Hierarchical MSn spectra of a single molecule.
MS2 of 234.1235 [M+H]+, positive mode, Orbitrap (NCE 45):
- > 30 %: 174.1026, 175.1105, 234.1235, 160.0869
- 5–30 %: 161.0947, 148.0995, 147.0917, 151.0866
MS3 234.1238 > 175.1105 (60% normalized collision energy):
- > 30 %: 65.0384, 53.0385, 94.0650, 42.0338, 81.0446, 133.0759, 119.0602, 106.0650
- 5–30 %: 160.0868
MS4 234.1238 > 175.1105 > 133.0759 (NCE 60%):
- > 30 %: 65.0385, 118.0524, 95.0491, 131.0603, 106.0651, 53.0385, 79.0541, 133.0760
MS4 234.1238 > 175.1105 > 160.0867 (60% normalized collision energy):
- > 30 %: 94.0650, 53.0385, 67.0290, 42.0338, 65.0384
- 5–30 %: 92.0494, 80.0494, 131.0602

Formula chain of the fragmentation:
C12H16N3O2+ -(C2H3O2)-> C10H13N3+ -(C2H4N)-> C8H9N2+
C12H16N3O2+ -(C2H3O2)-> C10H13N3+ -(CH3)-> C9H10N3+
FORMULA: C12H15N3O2
SMILES: Cc1cc2nc(C)c(CCC(=O)O)c(C)n2n1
